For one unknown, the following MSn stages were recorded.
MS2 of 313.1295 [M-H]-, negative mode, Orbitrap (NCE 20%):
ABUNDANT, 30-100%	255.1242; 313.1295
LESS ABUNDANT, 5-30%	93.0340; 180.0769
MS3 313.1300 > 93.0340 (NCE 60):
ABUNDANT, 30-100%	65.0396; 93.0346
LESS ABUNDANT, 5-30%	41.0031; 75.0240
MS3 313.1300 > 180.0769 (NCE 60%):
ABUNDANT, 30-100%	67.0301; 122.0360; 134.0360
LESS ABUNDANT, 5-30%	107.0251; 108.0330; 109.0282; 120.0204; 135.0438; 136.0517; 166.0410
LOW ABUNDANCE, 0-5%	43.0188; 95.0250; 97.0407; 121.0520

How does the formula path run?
C16H17N4O3- -(C10H12N4O2)-> C6H5O-
Question: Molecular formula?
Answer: C16H18N4O3
Question: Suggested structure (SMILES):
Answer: O=C(COc1ccccc1)Nc1cnc(N2CCOCC2)nc1
Question: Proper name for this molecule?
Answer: N-[2-(MORPHOLIN-4-YL)PYRIMIDIN-5-YL]-2-PHENOXYACETAMIDE
